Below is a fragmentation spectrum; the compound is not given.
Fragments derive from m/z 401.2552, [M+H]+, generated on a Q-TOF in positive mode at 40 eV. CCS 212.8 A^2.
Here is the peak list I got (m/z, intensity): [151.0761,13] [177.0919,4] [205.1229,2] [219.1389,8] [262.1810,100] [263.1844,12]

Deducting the [M+H]+ adduct from the precursor gives 401.2552 - 1.0073 = 400.2479 Da.
The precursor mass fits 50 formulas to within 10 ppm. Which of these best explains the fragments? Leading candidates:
C15H32N10OS -0.5 ppm, 100%
C22H32N4O3 +1.2 ppm, 100%
C19H33FN4O4 -1.6 ppm, 100%
Candidate C22H32N4O3 preferred (+1.2 ppm, RDBE 9); candidates such as C15H32N10OS achieve the same coverage only with more heteroatom kinds.
Main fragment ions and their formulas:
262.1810 C16H24NO2+, loss of C6H9N3O
219.1389 C14H19O2+, loss of C8H14N4O
177.0919 C11H13O2+, loss of C11H20N4O
151.0761 C9H11O2+, loss of C13H22N4O
These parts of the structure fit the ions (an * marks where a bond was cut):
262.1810 *CN1CCC(CCc2cc(OC)cc(OC)c2)CC1
177.0919 *C(*)CCc1cc(OC)cc(OC)c1
151.0761 *Cc1cc(OC)cc(OC)c1
The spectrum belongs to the C22H32N4O3 compound COc1cc(CCC2CCN(CC(=O)Nc3cc(C)nn3C)CC2)cc(OC)c1.
